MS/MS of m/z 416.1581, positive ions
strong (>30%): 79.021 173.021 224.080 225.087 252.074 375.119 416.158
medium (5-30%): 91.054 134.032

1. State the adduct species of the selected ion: [M+Na]+
2. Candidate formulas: C22H23N3O4 (+0.1 ppm), C12H21F2N9O4 (+1.1 ppm), C11H28FN5O7S (-1.2 ppm); 48 CHNOPSFCl formulas within 5 ppm
3. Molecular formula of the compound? C22H23N3O4
4. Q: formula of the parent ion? C22H23N3NaO4+
5. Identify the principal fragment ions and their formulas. 375.119 C19H18N3NaO4+; 252.074 C12H11N3NaO2+; 224.080 C11H11N3NaO+; 173.021 C8H6NaO3+; 134.032 C4H5N3NaO+
6. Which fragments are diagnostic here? 91.054 = benzyl/tropylium
7. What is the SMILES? C=CCOc1cc(OC)ccc1C(=O)NC(C)c1nc(Cc2ccccc2)no1
8. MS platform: Orbitrap ID-X
9. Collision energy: stepped or merged NCE 20/30/60
